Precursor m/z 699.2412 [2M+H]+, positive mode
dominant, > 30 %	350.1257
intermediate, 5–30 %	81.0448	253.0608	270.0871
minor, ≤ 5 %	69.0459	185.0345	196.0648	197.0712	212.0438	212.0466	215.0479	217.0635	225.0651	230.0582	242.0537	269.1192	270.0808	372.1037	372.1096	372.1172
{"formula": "C18H15N5O3", "fragments": "350.1257 C18H16N5O3+, 270.0871 C14H12N3O3+, 81.0448 C4H5N2+", "rdbe": "14", "smiles": "O=C(NCc1ncc[nH]1)c1cc(-c2ccco2)nc2onc(C3CC3)c12", "instrument": "Bruker timsTOF Pro 2", "collision_energy": "stepped 20/40/60 eV", "ccs": "248.0"}
